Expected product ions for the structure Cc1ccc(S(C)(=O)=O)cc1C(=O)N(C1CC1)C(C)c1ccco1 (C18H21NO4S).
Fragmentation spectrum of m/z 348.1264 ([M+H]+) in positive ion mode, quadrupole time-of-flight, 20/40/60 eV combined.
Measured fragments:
Big peaks, >30%: 95.0495. Mid-size peaks, 5-30%: 197.0274 67.0542. Small peaks, <5%: 107.0500 169.0327 254.0850 348.1252.
CCS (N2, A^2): 191.9
